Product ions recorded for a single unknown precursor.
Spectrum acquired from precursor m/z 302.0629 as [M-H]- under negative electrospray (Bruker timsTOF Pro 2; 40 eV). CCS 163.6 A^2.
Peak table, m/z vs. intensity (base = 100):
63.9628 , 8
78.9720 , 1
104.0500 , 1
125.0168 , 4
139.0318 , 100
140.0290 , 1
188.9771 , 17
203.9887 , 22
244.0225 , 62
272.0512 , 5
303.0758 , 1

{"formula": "C13H18ClNO3S", "smiles": "Cc1c(Cl)cccc1S(=O)(=O)NC1(CCO)CCC1"}
